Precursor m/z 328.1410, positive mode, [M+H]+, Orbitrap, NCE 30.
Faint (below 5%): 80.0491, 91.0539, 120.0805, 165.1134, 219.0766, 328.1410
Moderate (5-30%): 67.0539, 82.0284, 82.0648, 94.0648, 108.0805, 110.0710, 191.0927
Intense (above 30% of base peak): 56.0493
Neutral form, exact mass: 327.1331
Formula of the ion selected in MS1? C16H18N5O3+
Write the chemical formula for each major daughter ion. 219.0766 C11H11N2O3+, 191.0927 C9H11N4O+, 165.1134 C8H13N4+, 110.0710 C5H8N3+, 94.0648 C6H8N+, 82.0284 C4H4NO+, 56.0493 C3H6N+
Fragment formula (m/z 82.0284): C4H4NO+
What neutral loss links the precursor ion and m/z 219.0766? C5H7N3
Molecular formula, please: C16H17N5O3
In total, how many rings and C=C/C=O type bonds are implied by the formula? 11
Identify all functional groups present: urea, benzene ring
Propose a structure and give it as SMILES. O=C(Nc1ccc2c(c1)OCO2)N1CC(n2cc(C3CC3)nn2)C1
